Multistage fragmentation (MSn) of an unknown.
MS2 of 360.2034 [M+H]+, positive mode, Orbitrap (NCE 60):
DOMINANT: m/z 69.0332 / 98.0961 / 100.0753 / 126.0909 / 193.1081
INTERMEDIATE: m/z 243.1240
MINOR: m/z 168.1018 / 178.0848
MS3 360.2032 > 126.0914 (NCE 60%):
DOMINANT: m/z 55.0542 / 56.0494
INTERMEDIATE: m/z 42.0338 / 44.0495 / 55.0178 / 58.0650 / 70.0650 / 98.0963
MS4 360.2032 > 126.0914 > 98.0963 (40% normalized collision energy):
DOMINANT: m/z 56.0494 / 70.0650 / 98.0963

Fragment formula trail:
C18H26N5O3+ -(C11H14N4O2)-> C7H12NO+ -(CO)-> C6H12N+
1. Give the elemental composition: C18H25N5O3
2. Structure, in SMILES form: Cc1cc2c(c(NC(=O)CC(C)N3CCCCC3=O)nn2C)c(=O)n1C
